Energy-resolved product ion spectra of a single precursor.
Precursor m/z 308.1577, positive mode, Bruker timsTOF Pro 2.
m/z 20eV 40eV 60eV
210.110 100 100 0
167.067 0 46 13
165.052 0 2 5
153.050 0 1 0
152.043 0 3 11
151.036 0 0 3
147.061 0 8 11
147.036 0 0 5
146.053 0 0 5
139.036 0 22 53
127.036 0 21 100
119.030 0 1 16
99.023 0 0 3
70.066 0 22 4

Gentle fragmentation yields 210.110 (C12H14F2N+) as the main ion, while stronger fragmentation makes 127.036 (C7H5F2+) the main ion.
Adduct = [M+H]+
Fragments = 210.110 C12H14F2N+; 167.067 C10H9F2+; 152.043 C9H6F2+; 147.061 C10H8F+; 139.036 C8H5F2+; 127.036 C7H5F2+; 119.030 C8H4F+; 70.066 C4H8N+
Formula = C16H19F2N3O
Smiles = N1(Cc2nc(CC)no2)CCC(c2ccc(F)c(F)c2)CC1
